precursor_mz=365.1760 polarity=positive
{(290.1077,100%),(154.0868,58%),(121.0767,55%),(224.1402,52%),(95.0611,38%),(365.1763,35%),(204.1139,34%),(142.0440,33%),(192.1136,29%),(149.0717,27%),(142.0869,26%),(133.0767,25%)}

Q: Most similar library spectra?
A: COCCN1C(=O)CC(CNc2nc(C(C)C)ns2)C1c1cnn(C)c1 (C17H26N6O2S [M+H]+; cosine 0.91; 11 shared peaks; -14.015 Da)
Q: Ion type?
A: [M+H]+
Q: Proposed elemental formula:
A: C16H24N6O2S
Q: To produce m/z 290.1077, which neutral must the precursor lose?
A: C3H9NO
Q: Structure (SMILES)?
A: CCc1nsc(NCC2CC(=O)N(CCOC)C2c2cnn(C)c2)n1
Q: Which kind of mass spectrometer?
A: Bruker timsTOF Pro 2
Q: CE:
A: stepped 20/40/60 eV
Q: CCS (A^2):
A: 182.6
